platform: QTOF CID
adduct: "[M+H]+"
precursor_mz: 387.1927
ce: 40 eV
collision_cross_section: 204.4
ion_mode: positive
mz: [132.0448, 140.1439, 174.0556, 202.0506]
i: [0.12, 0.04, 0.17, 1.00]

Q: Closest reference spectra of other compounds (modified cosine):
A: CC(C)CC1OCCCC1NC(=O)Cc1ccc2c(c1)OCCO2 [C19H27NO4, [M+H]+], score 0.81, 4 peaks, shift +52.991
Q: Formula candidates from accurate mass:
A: C19H31O6P (-1.0 ppm), C21H26N2O5 (+3.2 ppm), C18H30N2O5S (-5.5 ppm), C18H28ClFN4O2 (-7.9 ppm); 83 CHNOPSFCl formulas within 10 ppm
Q: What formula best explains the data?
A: C21H26N2O5
Q: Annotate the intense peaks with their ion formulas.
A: 202.0506 C11H8NO3+, 174.0556 C10H8NO2+, 140.1439 C9H18N+, 132.0448 C8H6NO+
Q: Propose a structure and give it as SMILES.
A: CC(OC(=O)c1cccc(N2C(=O)CCC2=O)c1)C(=O)NCC1CCCCC1
